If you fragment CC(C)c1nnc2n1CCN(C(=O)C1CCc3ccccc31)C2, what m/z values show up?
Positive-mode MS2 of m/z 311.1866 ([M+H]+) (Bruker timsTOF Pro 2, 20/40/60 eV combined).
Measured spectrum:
strong (>30%): 117.071 311.187
medium (5-30%): 91.055 115.055 124.087 167.130
